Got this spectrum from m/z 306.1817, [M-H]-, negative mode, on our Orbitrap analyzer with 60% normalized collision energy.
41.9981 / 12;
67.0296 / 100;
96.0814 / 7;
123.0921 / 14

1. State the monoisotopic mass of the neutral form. 307.1896
2. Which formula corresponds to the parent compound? C16H25N3O3
3. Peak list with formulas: 123.0921 C7H11N2-, 96.0814 C6H10N-, 67.0296 C3H3N2-, 41.9981 CNO-
4. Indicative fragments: 41.9981 = cyanate
5. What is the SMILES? CC(C)(C)n1cc(C(=O)NC2(C(=O)O)CCCCCC2)cn1
